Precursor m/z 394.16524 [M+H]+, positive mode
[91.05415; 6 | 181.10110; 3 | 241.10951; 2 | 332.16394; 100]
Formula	C23H23NO5
Fragments	332.16394 C22H22NO2+, 91.05415 C7H7+
Smiles	NC(C(=O)O)C(O)c1ccc(OCc2ccccc2)c(OCc2ccccc2)c1
Instrument	Orbitrap ID-X
Collision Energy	NCE 20%
